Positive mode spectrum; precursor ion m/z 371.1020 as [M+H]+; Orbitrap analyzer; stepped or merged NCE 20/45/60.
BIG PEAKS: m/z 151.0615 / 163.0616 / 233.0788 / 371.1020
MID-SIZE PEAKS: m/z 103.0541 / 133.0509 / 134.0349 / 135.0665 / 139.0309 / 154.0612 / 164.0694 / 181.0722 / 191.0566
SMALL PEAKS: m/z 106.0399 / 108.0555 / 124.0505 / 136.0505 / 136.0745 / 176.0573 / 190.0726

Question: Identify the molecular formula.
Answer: C17H15ClN6O2
Question: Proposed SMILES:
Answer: Cn1cnc2ncn(Cc3nc(CCc4ccc(Cl)cc4)no3)c(=O)c21
